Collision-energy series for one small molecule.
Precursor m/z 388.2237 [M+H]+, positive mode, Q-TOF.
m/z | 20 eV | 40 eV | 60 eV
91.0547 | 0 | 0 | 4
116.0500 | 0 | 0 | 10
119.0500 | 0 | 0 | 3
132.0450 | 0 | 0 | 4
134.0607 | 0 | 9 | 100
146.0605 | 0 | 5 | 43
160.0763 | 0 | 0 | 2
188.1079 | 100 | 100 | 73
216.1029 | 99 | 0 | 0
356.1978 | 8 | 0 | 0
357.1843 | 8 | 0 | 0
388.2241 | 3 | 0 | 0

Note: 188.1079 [C12H14NO+] is the top peak at low CE, replaced by 134.0607 [C8H8NO+] once the energy is high.
1. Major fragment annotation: 216.1029 C13H14NO2+; 188.1079 C12H14NO+; 146.0605 C9H8NO+; 134.0607 C8H8NO+; 116.0500 C8H6N+
2. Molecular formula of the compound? C21H29N3O4
3. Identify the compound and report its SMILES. CNC(=O)C1(COC)CCCN1C(=O)C(C(C)C)N1Cc2ccccc2C1=O
